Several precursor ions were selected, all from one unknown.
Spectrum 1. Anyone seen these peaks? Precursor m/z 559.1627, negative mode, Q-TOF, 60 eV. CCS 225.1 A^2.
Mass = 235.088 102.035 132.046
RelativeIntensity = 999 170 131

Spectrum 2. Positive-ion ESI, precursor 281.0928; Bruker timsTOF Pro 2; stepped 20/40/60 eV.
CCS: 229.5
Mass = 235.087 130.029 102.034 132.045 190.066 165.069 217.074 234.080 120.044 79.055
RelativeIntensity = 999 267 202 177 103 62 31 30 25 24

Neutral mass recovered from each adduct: 280.0850 from 559.1627 as [2M-H]-; 280.0855 from 281.0928 as [M+H]+.
Q: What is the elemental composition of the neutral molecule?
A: C16H12N2O3
Q: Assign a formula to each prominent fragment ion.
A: from the [M+H]+ precursor, 235.087 C15H11N2O+; 190.066 C14H8N+; 132.045 C8H6NO+; 130.029 C8H4NO+; 102.034 C7H4N+
Q: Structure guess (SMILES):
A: N#Cc1cccc(C(=O)Nc2cccc(CC(=O)O)c2)c1
Q: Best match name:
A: 2-[3-(3-cyanobenzamido)phenyl]acetic acid
